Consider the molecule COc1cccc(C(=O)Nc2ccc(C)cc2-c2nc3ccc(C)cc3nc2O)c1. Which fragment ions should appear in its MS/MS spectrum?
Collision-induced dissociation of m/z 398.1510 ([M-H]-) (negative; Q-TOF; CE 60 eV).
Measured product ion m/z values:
Big peaks, > 30 %: [246.104 [C16H12N3-], 131.062 [C8H7N2-], 336.116 [C22H14N3O-], 235.112]
Mid-size peaks, 5–30 %: [245.097, 262.099 [C16H12N3O-], 364.110 [C23H14N3O2-], 146.048 [C8H6N2O-], 234.106 [C15H12N3-], 263.107, 118.029 [C7H4NO-]]
Small peaks, ≤ 5 %: [220.101 [C15H12N2-], 207.094 [C14H11N2-], 219.092 [C15H11N2-], 92.026]
